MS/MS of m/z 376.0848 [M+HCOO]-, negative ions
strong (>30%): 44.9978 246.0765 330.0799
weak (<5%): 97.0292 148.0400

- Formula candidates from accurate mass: C18H18FNS2 (+0.4 ppm), C21H9N5 (+2.4 ppm), C8H16F2N5O5P (+2.7 ppm), C17H17NO4S (-3.7 ppm), C9H18FN3O7S (+5.0 ppm); 36 CHNOPSFCl formulas within 5 ppm
- Formula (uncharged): C17H17NO4S
- What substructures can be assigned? amide, alcohol, furan, thiophene
- Propose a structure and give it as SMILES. Cc1cc(C(=O)NCC(O)(c2ccoc2)c2cccs2)c(C)o1
- Instrument: Orbitrap ID-X
- CE: 15% (normalized)
